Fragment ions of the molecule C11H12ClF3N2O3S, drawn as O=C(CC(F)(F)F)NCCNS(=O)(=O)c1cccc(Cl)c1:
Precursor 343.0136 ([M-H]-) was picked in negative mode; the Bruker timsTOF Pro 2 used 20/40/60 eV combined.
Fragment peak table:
Minor: [219.033]
Intermediate: [126.011 / 129.046 / 174.963 [C6H4ClO2S-] / 213.973 [C8H5ClNO2S-] / 239.039 / 303.002 [C11H9ClFN2O3S-] / 323.007 [C11H10ClF2N2O3S-] / 343.014 [C11H11ClF3N2O3S-]]
Dominant: [189.974 [C6H5ClNO2S-] / 233.016 / 282.996 [C11H8ClN2O3S-]]
Collision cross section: 170.9
